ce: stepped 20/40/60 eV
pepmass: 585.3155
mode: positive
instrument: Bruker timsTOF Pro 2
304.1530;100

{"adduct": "[2M+Na]+", "formula": "C15H23NO4", "precursor_ion": "C30H46N2NaO8+"}
